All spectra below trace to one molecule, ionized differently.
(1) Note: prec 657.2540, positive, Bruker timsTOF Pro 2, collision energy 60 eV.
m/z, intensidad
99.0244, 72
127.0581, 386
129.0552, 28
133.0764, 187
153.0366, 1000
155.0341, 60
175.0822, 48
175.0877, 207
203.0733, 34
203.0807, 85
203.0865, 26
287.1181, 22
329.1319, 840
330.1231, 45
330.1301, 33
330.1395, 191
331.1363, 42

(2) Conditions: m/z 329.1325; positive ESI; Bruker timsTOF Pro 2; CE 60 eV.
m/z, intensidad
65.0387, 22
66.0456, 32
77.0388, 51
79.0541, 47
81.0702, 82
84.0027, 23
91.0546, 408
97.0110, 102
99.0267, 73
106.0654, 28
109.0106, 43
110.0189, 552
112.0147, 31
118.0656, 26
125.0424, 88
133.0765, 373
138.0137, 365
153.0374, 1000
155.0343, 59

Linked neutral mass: 328.1234 from 657.2540 as [2M+H]+, 328.1252 from 329.1325 as [M+H]+
1. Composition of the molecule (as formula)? C18H20N2O2S
2. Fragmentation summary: from the [M+H]+ precursor, 153.0374 C8H9OS+, 138.0137 C7H6OS+, 133.0765 C8H9N2+, 110.0189 C6H6S+, 91.0546 C7H7+
3. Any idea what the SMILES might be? CCc1sc(C(=O)Nc2ccc3c(c2)CCN3C(C)=O)cc1C
4. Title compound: N-(1-acetyl-2,3-dihydro-1H-indol-5-yl)-5-ethyl-4-methylthiophene-2-carboxamide
